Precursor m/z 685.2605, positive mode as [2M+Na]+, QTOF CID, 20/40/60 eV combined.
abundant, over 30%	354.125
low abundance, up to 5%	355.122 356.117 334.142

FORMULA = C17H21N3O2S
FRAGMENTS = 354.125 C17H21N3NaO2S+
